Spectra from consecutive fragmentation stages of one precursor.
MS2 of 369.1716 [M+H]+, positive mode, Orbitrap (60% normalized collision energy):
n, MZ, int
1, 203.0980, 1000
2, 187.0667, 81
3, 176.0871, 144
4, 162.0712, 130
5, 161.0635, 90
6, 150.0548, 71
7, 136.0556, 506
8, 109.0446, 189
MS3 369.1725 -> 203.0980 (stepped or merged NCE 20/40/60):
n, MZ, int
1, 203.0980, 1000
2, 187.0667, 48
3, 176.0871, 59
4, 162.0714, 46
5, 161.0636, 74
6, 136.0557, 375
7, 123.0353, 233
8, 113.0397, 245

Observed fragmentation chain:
C20H22FN4O2+ -(C8H10N2O2)-> C12H12FN2+
Formula	C20H21FN4O2
Smiles	Cc1c(C(C)NC(=O)c2onc3c2CCCC3)cnn1-c1ccc(F)cc1
Name	N-{1-[1-(4-fluorophenyl)-5-methyl-1H-pyrazol-4-yl]ethyl}-4,5,6,7-tetrahydro-2,1-benzoxazole-3-carboxamide
